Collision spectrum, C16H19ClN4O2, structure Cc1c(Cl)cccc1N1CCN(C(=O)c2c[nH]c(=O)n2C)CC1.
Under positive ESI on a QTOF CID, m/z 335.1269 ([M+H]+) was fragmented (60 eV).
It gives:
moderate:
97.0398 [C4H5N2O+] 117.0572 [C8H7N+] 131.0728 [C9H9N+] 152.0270 [C8H7ClN+] 153.0340 154.0419 [C8H9ClN+]
major:
118.0654 [C8H8N+] 125.0350 [C5H5N2O2+] 132.0813 [C9H10N+] 133.0890 [C9H11N+] 168.0583 [C9H11ClN+]
Collision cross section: 181.4
